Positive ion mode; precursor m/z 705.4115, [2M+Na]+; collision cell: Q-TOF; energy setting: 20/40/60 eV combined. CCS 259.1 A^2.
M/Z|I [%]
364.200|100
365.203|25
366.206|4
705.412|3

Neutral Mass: 341.2103
Formula: C20H27N3O2
Smiles: O=C(NCCc1cccc2[nH]ccc12)N1CCC(C2CCCO2)CC1
